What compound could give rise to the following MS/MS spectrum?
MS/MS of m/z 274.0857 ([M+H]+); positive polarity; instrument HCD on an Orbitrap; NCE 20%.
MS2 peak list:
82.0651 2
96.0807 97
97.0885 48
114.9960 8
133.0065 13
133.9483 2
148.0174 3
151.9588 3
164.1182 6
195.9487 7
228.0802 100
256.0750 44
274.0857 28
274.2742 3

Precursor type [M+H]+; M(neutral) = 274.0857 - 1.0073 = 273.0784 Da.
Filtering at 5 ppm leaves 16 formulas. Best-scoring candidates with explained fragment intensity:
C10H15N3O4S +0.4 ppm, 97%
C8H9F2N7O2 -0.6 ppm, 74%
C10H12F5NO2 -1.5 ppm, 87%
C9H17ClFNO5 +1.8 ppm, 60%
C13H11F4NO +2.7 ppm, 57%
Assigning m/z 114.9960 as C3H3N2OS+ works for C10H15N3O4S; the same peak has no subformula in C10H12F5NO2.
Note: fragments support C10H15N3O4S best. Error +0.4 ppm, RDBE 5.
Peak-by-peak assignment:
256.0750 C10H14N3O3S+, loss of water (H2O)
228.0802 C9H14N3O2S+, loss of formic acid (or H2O + CO) (CH2O2)
133.0065 C3H5N2O2S+, loss of C7H11NO2
114.9960 C3H3N2OS+, loss of C7H13NO3
97.0885 C6H11N+, loss of C4H5N2O4S
96.0807 C6H10N+, loss of C4H6N2O4S
Name: 3-ethyl-1-(1H-imidazole-4-sulfonyl)pyrrolidine-3-carboxylic acid; Formula: C10H15N3O4S; SMILES: n1c[nH]c(S(=O)(=O)N2CCC(CC)(C(=O)O)C2)c1
